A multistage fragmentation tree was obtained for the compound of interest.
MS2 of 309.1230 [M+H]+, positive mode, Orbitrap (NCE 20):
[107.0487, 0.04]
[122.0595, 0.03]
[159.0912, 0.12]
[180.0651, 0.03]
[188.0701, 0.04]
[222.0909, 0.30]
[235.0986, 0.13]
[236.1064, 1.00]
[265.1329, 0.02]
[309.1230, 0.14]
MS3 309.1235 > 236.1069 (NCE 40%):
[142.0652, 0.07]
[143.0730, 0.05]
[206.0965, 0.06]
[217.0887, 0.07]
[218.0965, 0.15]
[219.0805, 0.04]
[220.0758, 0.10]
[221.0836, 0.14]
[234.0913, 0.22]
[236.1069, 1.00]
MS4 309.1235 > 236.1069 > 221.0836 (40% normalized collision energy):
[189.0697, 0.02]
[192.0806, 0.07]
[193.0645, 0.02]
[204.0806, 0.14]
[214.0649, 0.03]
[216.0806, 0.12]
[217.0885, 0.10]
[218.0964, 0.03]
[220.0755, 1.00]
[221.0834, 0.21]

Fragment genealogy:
C18H17N2O3+ -(C2H3NO2)-> C16H14NO+ -(CH3)-> C15H11NO+
Deduce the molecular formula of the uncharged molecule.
C18H16N2O3
Output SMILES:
O=C(O)C1Cc2c([nH]c3ccccc23)C(c2ccc(O)cc2)N1
Give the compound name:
1-(4-hydroxyphenyl)-2,3,4,9-tetrahydro-1H-beta-carboline-3-carboxylic acid
